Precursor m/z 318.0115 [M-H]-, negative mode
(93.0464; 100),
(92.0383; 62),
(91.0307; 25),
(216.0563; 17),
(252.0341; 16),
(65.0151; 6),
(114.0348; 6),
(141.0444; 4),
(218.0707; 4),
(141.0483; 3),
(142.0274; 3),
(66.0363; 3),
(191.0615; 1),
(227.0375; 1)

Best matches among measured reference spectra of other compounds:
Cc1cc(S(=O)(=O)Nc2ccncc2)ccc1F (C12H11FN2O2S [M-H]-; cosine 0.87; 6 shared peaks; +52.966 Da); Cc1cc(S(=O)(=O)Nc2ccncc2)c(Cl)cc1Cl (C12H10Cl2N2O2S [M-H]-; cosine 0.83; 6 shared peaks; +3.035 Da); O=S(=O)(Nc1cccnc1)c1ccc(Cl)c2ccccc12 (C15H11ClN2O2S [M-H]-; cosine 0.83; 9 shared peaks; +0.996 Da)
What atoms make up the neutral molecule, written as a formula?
C14H10ClN3O2S
What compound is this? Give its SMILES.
O=S(=O)(Nc1ccncc1)c1ccc(Cl)c2ncccc12
Name:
8-chloro-N-(pyridin-4-yl)quinoline-5-sulfonamide
Instrument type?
Bruker timsTOF Pro 2
Which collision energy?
60 eV
Collision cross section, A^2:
166.5
